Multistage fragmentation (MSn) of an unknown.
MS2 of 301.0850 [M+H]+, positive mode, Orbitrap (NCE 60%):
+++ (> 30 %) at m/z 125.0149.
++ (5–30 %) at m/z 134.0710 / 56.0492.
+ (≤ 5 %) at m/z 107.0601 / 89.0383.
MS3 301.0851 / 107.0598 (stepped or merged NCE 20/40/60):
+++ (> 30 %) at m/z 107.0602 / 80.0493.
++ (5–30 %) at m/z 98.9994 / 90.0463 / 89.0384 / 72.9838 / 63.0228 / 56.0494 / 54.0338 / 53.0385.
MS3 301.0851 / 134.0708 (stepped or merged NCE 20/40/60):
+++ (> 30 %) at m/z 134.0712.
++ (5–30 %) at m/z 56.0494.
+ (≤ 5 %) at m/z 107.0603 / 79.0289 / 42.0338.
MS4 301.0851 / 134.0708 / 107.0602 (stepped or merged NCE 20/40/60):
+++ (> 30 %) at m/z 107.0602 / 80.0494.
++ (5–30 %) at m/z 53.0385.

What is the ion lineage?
C15H14ClN4O+, minus C8H6ClNO gives C7H8N3+, minus CHN gives C6H7N2+
{"formula": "C15H13ClN4O", "smiles": "Cc1cn2nc(C(=O)NCc3ccccc3Cl)ccc2n1"}
